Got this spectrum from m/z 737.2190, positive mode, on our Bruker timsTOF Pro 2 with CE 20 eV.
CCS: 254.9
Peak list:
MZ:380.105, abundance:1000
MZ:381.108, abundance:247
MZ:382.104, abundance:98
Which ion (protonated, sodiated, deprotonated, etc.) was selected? [2M+Na]+. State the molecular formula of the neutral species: C18H19N3O3S.
